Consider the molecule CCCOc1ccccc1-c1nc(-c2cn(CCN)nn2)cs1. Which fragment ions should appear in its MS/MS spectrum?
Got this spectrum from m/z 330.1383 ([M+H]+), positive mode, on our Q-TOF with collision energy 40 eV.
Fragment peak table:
strong (>30%): 108.069 190.033 [C10H8NOS+] 217.044 259.080
medium (5-30%): 202.033 [C11H8NOS+] 203.034 231.059 258.070
